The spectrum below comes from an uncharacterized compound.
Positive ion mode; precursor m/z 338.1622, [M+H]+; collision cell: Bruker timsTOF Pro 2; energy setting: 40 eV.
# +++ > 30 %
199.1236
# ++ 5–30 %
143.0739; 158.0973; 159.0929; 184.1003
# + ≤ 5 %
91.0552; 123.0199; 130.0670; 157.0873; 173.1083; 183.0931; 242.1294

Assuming [M+H]+, subtracting the adduct gives 338.1622 - 1.0073 = 337.1549 Da for the neutral.
Formula: C18H19N5O2, +3.1 ppm, RDBE 12 (one of 35 candidates at 10 ppm).
Taking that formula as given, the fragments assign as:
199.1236 C13H15N2+, loss of C5H5N3O2
184.1003 C12H12N2+, loss of C6H8N3O2
159.0929 C10H11N2+, loss of C8H9N3O2
In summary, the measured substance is Cc1cc(C)n(-c2ccc(C(C)NC(=O)c3c[nH]c(=O)cn3)cc2)n1, of composition C18H19N5O2.
